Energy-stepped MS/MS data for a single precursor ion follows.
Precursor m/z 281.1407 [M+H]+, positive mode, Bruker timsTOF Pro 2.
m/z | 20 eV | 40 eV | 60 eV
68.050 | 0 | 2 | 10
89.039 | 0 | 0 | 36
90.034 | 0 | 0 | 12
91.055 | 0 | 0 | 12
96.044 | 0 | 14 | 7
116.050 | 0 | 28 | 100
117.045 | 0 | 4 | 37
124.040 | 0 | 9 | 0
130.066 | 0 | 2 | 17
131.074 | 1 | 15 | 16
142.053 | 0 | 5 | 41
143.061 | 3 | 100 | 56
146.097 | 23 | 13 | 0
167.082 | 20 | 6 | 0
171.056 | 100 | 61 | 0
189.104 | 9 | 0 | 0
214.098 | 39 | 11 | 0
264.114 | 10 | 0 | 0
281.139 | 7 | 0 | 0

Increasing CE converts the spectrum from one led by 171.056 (C10H7N2O+) to one led by 116.050 (C8H6N+).
FORMULA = C16H16N4O
NAME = 3-(1H-pyrazol-1-yl)-N-[2-(1H-pyrrol-1-yl)ethyl]benzamide
SMILES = O=C(NCCn1cccc1)c1cccc(-n2cccn2)c1
